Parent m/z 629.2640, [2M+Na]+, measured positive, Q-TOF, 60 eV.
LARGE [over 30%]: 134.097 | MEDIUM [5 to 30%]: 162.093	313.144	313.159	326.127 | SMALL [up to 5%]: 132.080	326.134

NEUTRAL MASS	303.1372
FORMULA	C19H17N3O
FRAGMENTS	326.127 C19H17N3NaO+; 134.097 C9H12N+
RDBE	13
SMILES	N#Cc1cn(CCN(C)c2ccccc2)c2ccccc2c1=O
